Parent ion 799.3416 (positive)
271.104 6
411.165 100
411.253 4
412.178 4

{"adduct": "[2M+Na]+", "formula": "C19H24N4O5", "groups": "carboxylic acid, amide, lactam, benzene ring, piperazine, imidazole", "smiles": "CCCn1c(=O)n(CCC(=O)N2CCNC(=O)C2CC(=O)O)c2ccccc21", "instrument": "Bruker timsTOF Pro 2", "collision_energy": "20/40/60 eV combined", "ccs": "268.4"}
